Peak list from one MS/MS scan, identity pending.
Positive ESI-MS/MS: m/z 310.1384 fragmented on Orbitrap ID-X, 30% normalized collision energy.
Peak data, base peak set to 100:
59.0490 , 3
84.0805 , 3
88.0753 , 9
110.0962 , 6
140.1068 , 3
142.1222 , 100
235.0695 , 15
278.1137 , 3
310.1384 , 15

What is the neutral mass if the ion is [M+H]+? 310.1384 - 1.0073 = 309.1311 Da.
Elemental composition C15H20FN3OS (0.0 ppm, RDBE 7), picked from 13 formulas within 5 ppm.
Top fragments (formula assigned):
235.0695 C12H12FN2S+, loss of C3H9NO
142.1222 C8H16NO+, loss of C7H5FN2S
110.0962 C7H12N+, loss of C8H9FN2OS
88.0753 C4H10NO+, loss of C11H11FN2S
84.0805 C5H10N+, loss of C10H11FN2OS; tetrahydropyridinium (piperidine type)
Everything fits COCCN1CCC(Nc2nc3cccc(F)c3s2)CC1, a C15H20FN3OS molecule.
